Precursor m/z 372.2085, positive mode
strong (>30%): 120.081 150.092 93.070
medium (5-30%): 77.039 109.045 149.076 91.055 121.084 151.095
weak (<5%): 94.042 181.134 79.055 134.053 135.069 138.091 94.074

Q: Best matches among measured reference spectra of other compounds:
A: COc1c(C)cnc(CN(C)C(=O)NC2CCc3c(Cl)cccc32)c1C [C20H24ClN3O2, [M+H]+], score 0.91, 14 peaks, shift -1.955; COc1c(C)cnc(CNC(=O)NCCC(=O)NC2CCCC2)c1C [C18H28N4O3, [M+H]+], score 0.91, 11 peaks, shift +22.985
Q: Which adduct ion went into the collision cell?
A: [M+H]+
Q: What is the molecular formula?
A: C21H26FN3O2
Q: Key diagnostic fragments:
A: 109.045 = fluorobenzyl, 91.055 = benzyl/tropylium, 77.039 = phenyl
Q: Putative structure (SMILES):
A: COc1c(C)cnc(CN(C)C(=O)NC2CCCc3ccc(F)cc32)c1C
Q: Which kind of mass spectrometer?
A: Bruker timsTOF Pro 2
Q: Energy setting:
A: 60 eV
Q: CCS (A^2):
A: 193.1
